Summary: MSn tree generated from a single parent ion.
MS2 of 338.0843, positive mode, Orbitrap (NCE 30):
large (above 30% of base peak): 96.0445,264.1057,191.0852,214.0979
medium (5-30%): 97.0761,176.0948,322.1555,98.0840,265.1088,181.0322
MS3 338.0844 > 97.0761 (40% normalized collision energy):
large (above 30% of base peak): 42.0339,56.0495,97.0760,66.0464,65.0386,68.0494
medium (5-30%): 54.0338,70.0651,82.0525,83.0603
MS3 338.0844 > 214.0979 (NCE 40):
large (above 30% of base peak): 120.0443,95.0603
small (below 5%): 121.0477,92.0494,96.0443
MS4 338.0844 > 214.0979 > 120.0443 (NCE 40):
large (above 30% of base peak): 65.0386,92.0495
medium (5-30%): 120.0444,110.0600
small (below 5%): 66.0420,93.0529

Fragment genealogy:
C11H20N3O5S2+ -(C6H11NO5S2)-> C5H9N2+
1. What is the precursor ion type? [M+H]+
2. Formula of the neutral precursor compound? C11H19N3O5S2
3. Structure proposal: Cc1cc(CS(=O)(=O)N2CCN(S(C)(=O)=O)C(C)C2)on1
